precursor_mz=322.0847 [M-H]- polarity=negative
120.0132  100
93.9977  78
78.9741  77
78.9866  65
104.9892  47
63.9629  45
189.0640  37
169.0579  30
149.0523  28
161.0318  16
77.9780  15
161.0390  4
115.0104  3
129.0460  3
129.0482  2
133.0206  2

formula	C12H16F3N3O2S
precursor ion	C12H15F3N3O2S-
smiles	CS(=O)(=O)NC1CCN(c2ccc(C(F)(F)F)cn2)CC1
instrument	Bruker timsTOF Pro 2
collision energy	60 eV
ccs	172.9
